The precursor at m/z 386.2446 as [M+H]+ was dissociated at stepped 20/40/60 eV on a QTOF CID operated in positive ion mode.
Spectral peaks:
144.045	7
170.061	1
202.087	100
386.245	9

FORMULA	C22H31N3O3
RDBE	9
SMILES	N1(CC2CCN(C(=O)c3cn(CCOC)c4ccccc34)CC2)CCOCC1
